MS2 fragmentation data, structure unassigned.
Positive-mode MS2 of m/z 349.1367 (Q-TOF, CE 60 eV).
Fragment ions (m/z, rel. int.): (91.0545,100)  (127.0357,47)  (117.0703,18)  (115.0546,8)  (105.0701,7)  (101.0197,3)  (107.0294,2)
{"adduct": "[M+H]+", "formula": "C18H18F2N2O3", "smiles": "O=C(NC(CO)Cc1ccccc1)NC1COc2cc(F)cc(F)c21"}
